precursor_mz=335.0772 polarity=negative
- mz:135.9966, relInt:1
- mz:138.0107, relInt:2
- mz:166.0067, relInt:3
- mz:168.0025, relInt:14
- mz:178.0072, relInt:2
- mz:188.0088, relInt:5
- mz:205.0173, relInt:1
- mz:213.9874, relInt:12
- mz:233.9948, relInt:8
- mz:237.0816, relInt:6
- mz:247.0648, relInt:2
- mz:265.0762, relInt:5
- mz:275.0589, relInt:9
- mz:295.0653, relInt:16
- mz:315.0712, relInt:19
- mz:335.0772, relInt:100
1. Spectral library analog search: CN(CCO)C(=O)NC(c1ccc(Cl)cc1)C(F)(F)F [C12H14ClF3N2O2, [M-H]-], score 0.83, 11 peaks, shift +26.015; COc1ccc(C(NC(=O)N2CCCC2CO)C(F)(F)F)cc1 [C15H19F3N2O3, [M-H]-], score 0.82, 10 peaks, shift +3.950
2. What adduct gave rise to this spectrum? [M-H]-
3. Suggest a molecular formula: C14H16ClF3N2O2
4. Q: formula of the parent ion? C14H15ClF3N2O2-
5. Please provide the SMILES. O=C(NC(c1ccc(Cl)cc1)C(F)(F)F)N1CCCC1CO
6. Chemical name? N-[1-(4-chlorophenyl)-2,2,2-trifluoroethyl]-2-(hydroxymethyl)pyrrolidine-1-carboxamide
7. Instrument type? Bruker timsTOF Pro 2
8. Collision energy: 20 eV
9. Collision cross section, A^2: 182.2
